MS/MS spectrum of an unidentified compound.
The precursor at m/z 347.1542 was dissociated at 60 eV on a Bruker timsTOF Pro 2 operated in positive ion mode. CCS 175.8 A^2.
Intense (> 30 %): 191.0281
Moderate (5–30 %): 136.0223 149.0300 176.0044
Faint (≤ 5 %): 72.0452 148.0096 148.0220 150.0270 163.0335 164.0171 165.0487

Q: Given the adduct [M+H]+, what is the neutral mass? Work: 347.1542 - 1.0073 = 346.1469 Da.
70 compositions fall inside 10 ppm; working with C17H22N4O2S (+1.7 ppm; RDBE 9).
Peak-by-peak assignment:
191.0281 C9H7N2OS+, loss of C8H16N2O
176.0044 C8H4N2OS+, loss of C9H19N2O
165.0487 C8H9N2S+, loss of C9H14N2O2
163.0335 C8H7N2S+, loss of C9H16N2O2
148.0096 C7H4N2S+, loss of C10H19N2O2
72.0452 C3H6NO+, loss of C14H17N3OS
Proposed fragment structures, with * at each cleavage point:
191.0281 *C(=O)N=c1sc2ccccc2n1C
176.0044 *C(=O)N=c1sc2ccccc2n1*
165.0487 *N=c1sc2ccccc2n1C
163.0335 *N=c1sc2ccccc2n1C
Pretty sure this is N1,N1-dimethyl-N4-(3-methyl-2,3-dihydro-1,3-benzothiazol-2-ylidene)piperidine-1,4-dicarboxamide, C17H22N4O2S, SMILES c1cccc2sc(=NC(=O)C3CCN(C(=O)N(C)C)CC3)n(C)c12.
